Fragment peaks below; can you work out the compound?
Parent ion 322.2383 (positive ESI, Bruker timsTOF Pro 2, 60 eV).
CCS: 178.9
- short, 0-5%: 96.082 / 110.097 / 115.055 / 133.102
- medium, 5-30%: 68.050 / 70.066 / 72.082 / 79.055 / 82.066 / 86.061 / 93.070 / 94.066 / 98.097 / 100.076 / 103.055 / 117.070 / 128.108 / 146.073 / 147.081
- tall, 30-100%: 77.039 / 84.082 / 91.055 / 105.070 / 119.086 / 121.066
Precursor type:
[M+H]+
So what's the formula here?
C19H31NO3
Structure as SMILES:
Cc1cccc(C)c1OCC(O)CNC1CC(C)(C)OC1(C)C
